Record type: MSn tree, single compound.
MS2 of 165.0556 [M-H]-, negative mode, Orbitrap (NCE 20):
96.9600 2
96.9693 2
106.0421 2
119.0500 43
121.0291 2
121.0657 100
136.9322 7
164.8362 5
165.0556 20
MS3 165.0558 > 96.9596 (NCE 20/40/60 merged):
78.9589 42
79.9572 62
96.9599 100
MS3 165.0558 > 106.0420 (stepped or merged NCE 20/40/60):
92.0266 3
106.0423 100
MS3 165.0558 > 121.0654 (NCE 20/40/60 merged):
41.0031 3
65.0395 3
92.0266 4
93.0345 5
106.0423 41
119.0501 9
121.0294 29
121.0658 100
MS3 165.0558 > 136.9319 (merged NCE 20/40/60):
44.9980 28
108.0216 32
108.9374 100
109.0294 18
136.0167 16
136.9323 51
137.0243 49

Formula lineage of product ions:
C9H9O3- -(C2H3O2)-> C7H6O-
C9H9O3- -(CO2)-> C8H9O-
- Provide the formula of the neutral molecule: C9H10O3
- Deduced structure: O=C(O)CCc1cccc(O)c1
